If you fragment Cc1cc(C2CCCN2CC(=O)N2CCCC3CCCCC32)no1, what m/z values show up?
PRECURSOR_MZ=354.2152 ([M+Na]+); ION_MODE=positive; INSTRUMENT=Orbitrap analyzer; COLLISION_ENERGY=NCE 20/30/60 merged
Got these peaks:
msms = [(82.065, 100, "C5H8N+"), (249.196, 68, "C15H25N2O+"), (354.215, 34, "C19H29N3NaO2+"), (84.081, 20, "C5H10N+"), (138.128, 6, "C9H16N+"), (271.178, 3, "C15H24N2NaO+"), (55.054, 3, "C4H7+")]
